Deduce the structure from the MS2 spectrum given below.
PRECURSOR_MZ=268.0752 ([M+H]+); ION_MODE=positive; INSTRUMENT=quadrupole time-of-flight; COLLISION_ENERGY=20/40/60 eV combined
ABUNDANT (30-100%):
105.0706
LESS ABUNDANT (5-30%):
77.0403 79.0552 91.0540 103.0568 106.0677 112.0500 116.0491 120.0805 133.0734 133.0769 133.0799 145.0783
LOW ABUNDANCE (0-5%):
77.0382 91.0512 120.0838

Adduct [M+H]+ -> M = 268.0752 - 1.0073 = 267.0679 Da
29 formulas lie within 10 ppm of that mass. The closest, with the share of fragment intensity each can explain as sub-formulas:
C11H13N3O3S +0.6 ppm, 100%
C8H14FN3O4S -3.7 ppm, 91%
C7H12F2N5O2P -6.5 ppm, 95%
C11H10FN3O4 +8.9 ppm, 95%
C9H12F3N3OS +9.8 ppm, 90%
The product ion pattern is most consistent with C11H13N3O3S (mass error +0.6 ppm, RDBE 7).
Given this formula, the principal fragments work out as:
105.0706 C8H9+, loss of C3H5N3O3S
91.0540 C7H7+, loss of C4H7N3O3S; benzyl/tropylium
79.0552 C6H7+, loss of C5H7N3O3S
77.0382 C6H5+, loss of C5H9N3O3S; phenyl
For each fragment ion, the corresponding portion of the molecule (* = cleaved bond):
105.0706 *Cc1cccc(C)c1
91.0540 *c1cccc(C)c1
79.0552 *c1cccc(*)c1
77.0382 *c1cccc(*)c1
Taken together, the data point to Cc1cccc(CS(=O)(=O)Nc2noc(C)n2)c1 (C11H13N3O3S).
